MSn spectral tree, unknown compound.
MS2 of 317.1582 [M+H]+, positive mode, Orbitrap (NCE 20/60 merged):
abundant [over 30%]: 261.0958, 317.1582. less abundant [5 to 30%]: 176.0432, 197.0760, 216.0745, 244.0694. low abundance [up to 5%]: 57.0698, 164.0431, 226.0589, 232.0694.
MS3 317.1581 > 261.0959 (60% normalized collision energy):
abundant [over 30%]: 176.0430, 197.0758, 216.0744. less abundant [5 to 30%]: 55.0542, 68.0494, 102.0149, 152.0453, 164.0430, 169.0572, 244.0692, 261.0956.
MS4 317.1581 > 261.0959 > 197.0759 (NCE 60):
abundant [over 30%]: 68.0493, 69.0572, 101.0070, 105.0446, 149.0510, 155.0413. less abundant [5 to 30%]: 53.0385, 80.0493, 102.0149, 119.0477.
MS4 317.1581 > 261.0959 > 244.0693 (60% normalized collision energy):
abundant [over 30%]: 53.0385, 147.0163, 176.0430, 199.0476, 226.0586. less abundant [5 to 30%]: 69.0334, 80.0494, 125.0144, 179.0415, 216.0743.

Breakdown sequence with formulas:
C14H20F3N4O+ -(C4H8)-> C10H12F3N4O+ -(CH3FNO)-> C9H9F2N3+
C14H20F3N4O+ -(C4H8)-> C10H12F3N4O+ -(H3N)-> C10H9F3N3O+
Question: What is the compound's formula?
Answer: C14H19F3N4O
Question: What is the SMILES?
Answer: CC(C)(C)NC(=O)C1CCN(c2cc(C(F)(F)F)ncn2)C1
